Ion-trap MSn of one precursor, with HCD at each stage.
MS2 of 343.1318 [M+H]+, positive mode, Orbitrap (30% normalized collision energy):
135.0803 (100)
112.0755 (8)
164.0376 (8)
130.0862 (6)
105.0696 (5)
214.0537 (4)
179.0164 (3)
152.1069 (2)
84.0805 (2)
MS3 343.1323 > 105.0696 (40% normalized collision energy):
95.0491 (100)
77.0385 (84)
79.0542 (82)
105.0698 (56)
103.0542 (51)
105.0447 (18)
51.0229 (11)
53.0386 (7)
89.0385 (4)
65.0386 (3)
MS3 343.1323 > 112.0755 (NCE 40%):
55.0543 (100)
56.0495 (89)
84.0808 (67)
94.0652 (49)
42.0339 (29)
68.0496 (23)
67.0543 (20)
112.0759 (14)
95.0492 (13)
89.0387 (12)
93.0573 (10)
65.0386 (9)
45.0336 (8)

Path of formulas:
C15H23N2O5S+ -(C7H14N2O5S)-> C8H9+
C15H23N2O5S+ -(C9H13NO4S)-> C6H10NO+
Q: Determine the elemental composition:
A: C15H22N2O5S
Q: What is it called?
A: 1-{[2-(3-methoxyphenyl)ethyl]sulfamoyl}piperidine-4-carboxylic acid
Q: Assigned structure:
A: COc1cccc(CCNS(=O)(=O)N2CCC(C(=O)O)CC2)c1
